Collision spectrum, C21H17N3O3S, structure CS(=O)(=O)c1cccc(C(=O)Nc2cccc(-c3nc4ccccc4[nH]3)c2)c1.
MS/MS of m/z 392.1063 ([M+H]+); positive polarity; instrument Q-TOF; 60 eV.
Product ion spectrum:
strong (>30%): 77.0398 105.0343
medium (5-30%): 182.0846 236.0827 284.1196 312.1143
weak (<5%): 183.0121 193.0768 209.0953 211.0869
Ion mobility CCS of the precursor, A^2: 188.1
